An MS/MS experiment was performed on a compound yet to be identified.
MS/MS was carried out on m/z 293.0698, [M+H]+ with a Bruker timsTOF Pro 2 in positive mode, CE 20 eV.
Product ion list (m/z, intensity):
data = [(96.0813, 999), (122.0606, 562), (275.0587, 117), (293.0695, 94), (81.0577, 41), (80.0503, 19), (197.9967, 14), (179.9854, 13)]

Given [M+H]+, one obtains M = 293.0698 - 1.0073 = 292.0625 Da.
There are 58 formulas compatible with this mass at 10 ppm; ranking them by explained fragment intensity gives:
C12H12N4O3S -1.7 ppm, 100%
C9H10F2N4O5 +2.0 ppm, 100%
C14H13ClN2O3 +3.6 ppm, 100%
C14H13ClN2O3 or C12H12N4O3S? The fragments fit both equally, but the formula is C14H13ClN2O3 (+3.6 ppm, RDBE 9).
Fragments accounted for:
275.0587 C14H12ClN2O2+, loss of water (H2O)
122.0606 C7H8NO+, loss of C7H6ClNO2
96.0813 C6H10N+, loss of C8H4ClNO3
81.0577 C5H7N+, loss of C9H7ClNO3
Each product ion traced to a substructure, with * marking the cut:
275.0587 *C(=O)c1cc(NC(=O)c2ccc(C)n2C)ccc1Cl
122.0606 *C(=O)c1ccc(C)n1C
96.0813 *c1ccc(C)n1C
Annotated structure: 2-chloro-5-(1,5-dimethyl-1H-pyrrole-2-amido)benzoic acid (C14H13ClN2O3), C(=O)(Nc1ccc(Cl)c(C(=O)O)c1)c1ccc(C)n1C
